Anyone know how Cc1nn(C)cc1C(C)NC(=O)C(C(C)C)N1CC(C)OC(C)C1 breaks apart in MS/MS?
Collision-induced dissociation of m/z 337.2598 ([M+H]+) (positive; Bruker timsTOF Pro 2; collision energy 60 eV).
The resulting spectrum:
- 123.0922 | 100 (C7H11N2+),
- 82.0653 | 11 (C5H8N+),
- 170.1542 | 8 (C10H20NO+),
- 67.0416 | 5 (C4H5N+),
- 80.0494 | 5 (C5H6N+),
- 108.0684 | 5 (C6H8N2+),
- 114.0916 | 4 (C6H12NO+),
- 96.0808 | 4 (C6H10N+)
